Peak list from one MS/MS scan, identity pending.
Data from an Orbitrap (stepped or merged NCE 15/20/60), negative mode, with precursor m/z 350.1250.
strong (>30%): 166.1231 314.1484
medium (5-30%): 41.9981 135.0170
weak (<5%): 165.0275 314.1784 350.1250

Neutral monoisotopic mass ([M+Cl]-): 350.1250 - 34.9694 = 315.1556 Da
With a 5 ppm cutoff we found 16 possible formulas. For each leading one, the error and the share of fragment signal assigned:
C13H17N9O 0.0 ppm, 95%
C15H20F3N3O -0.8 ppm, 99%
C10H18FN9O2 -3.7 ppm, 93%
Annotation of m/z 135.0170 as C4H2F3N2- requires C15H20F3N3O; C13H17N9O cannot supply it.
Result: C15H20F3N3O explains the most MS/MS signal at -0.8 ppm, RDBE 6.
Identify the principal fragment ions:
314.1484 C15H19F3N3O-, loss of hydrogen chloride (ClH)
166.1231 C10H16NO-, loss of C5H4ClF3N2
135.0170 C4H2F3N2-, loss of C11H18ClNO
41.9981 CNO-, loss of C14H20ClF3N2; cyanate
Portions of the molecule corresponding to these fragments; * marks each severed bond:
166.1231 *NC(=O)C1CC1C1CCCCC1
135.0170 *c1ncc(C(F)(F)F)[nH]1
Note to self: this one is O=C(NCc1ncc(C(F)(F)F)[nH]1)C1CC1C1CCCCC1, C15H20F3N3O.
